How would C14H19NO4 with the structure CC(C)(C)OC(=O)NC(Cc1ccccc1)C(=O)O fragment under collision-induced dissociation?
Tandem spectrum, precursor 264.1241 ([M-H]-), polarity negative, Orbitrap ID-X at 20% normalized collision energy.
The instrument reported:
# over 30%
147.0439	190.0493
# 5 to 30%
41.9979 [CNO-]
# up to 5%
91.0545
